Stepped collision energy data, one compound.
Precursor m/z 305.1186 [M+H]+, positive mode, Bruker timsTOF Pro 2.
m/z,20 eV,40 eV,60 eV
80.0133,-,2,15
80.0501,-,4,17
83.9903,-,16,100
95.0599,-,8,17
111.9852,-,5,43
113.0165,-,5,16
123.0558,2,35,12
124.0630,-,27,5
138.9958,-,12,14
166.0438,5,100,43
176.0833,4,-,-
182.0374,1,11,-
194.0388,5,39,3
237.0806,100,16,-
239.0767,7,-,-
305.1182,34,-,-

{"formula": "C13H16N6OS", "smiles": "CCc1nn2c(=O)cc(CNCCn3cccn3)nc2s1", "name": "2-ethyl-7-({[2-(1H-pyrazol-1-yl)ethyl]amino}methyl)-5H-[1,3,4]thiadiazolo[3,2-a]pyrimidin-5-one"}
